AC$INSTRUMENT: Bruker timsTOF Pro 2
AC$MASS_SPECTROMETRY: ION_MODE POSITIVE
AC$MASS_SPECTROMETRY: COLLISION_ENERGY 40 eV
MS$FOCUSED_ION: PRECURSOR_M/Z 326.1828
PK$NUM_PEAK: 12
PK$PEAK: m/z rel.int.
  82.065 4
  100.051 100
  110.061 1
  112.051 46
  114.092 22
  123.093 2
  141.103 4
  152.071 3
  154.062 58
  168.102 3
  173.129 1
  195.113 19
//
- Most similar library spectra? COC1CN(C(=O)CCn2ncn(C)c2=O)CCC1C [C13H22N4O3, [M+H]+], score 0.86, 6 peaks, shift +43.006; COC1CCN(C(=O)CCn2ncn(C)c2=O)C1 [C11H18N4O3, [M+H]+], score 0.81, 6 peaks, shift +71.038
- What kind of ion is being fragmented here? [M+H]+
- Deduce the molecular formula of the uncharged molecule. C14H23N5O4
- Looking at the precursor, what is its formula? C14H24N5O4+
- Which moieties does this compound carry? amide, methoxy, pyrrolidine
- 2D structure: CNC(=O)C1(COC)CCCN1C(=O)CCn1ncn(C)c1=O
